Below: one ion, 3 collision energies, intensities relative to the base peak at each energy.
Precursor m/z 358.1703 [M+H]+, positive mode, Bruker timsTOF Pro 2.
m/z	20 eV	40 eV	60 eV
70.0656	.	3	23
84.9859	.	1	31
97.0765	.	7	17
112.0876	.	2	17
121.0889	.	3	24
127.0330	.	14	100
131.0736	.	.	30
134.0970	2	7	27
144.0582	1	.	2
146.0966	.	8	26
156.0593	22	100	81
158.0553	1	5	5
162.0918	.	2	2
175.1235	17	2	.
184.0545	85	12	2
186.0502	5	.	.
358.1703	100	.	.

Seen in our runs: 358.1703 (C18H24N5OS+) tops the low-energy scan, 127.0330 (C5H7N2S+) tops the high-energy scan.
{"formula": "C18H23N5OS", "smiles": "CCCc1nnc(SCC(=O)N(CCC#N)c2cc(C)cc(C)c2)[nH]1", "name": "N-(2-cyanoethyl)-N-(3,5-dimethylphenyl)-2-[(5-propyl-4H-1,2,4-triazol-3-yl)sulfanyl]acetamide"}
